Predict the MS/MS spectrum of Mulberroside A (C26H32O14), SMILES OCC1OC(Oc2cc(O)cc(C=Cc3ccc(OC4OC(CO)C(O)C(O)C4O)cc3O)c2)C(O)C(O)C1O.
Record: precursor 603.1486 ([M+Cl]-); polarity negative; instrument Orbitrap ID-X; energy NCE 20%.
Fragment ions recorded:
MID (5 to 30%): 243.065
HIGH (over 30%): 405.117, 567.170
